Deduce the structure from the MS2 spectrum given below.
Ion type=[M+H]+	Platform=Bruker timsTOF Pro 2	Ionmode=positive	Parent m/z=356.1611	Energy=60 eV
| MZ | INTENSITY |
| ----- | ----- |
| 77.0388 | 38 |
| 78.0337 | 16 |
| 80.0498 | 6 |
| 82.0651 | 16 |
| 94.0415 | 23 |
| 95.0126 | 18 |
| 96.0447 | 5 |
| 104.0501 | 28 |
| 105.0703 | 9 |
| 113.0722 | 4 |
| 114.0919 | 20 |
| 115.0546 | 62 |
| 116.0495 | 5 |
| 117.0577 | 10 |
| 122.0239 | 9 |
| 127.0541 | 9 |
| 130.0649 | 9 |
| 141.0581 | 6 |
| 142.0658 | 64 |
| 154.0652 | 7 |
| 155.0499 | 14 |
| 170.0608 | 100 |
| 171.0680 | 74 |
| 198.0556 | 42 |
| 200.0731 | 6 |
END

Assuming [M+H]+, subtracting the adduct gives 356.1611 - 1.0073 = 355.1538 Da for the neutral.
At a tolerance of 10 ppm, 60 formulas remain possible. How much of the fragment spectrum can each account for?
C12H21N9O2S -0.2 ppm, 93%
C19H21N3O4 +1.7 ppm, 100%
C13H22N7O3P +4.6 ppm, 93%
C17H18FN7O -5.2 ppm, 98%
C19H21F4NO -5.9 ppm, 94%
The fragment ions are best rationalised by C19H21N3O4 (delta +1.7 ppm, RDBE 11).
Assign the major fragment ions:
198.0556 C12H8NO2+, loss of C7H14N2O2
171.0680 C11H9NO+, loss of C8H13N2O3
170.0608 C11H8NO+, loss of C8H14N2O3
142.0658 C10H8N+, loss of C9H14N2O4
77.0388 C6H5+, loss of C13H17N3O4; phenyl
Structural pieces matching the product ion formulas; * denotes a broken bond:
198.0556 *C(=O)c1ccc(Oc2ccccc2)nc1
171.0680 *c1ccc(Oc2ccccc2)nc1
170.0608 *c1ccc(Oc2ccccc2)nc1
77.0388 *c1ccccc1
In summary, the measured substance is COCC1(C(N)=O)CCCN1C(=O)c1ccc(Oc2ccccc2)nc1, of composition C19H21N3O4.
